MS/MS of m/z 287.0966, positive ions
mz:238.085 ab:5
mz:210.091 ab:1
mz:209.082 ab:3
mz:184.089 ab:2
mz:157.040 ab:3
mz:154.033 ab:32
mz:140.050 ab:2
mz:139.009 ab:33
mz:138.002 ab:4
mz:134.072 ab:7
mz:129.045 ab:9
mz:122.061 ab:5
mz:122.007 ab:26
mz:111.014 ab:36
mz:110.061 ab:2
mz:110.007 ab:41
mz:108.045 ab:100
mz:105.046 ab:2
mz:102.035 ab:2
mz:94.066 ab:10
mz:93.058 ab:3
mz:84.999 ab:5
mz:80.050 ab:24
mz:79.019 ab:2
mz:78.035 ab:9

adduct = [M+H]+
formula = C14H14N4OS
groups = methoxy, nitrile, thioether, pyridine
smiles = c1cc(OC)ncc1CSc1nnc(C)c(C)c1C#N
instrument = Bruker timsTOF Pro 2
collision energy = 60 eV
ccs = 169.6
